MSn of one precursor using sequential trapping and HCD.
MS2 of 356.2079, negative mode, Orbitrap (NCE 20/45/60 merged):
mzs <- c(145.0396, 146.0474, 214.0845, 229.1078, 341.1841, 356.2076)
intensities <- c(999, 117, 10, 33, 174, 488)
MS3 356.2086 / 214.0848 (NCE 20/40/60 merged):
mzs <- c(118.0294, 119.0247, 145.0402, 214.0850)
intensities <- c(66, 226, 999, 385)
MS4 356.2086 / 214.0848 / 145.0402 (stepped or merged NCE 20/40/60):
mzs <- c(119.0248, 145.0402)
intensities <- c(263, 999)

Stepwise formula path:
C19H26N5O2-, minus C8H16NO gives C11H10N4O-, minus C3H5N2 gives C8H5N2O-
Q: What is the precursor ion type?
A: [M-H]-
Q: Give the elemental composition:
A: C19H27N5O2
Q: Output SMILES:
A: C(=O)(CN1CCN(Cc2nc3ccc(OC)cc3[nH]2)CC1)N1CCCC1
